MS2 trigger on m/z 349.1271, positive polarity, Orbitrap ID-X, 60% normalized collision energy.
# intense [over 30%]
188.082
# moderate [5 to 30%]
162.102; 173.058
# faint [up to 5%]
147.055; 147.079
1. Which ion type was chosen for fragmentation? [M+H]+
2. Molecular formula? C17H15F3N4O
3. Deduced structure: Cc1nc2cc(NC(=O)Nc3cccc(C(F)(F)F)c3)ccc2n1C
4. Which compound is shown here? N-(1,2-dimethyl-1H-benzimidazol-5-yl)-N'-[3-(trifluoromethyl)phenyl]urea
